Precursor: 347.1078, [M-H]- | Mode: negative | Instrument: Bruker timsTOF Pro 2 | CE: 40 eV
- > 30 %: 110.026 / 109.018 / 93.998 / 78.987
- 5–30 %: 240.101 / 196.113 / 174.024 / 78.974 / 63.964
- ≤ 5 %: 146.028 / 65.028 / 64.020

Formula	C17H20N2O4S
Smiles	c1cccc2c1CCCC2NC(=O)c1ccc(CNS(C)(=O)=O)o1
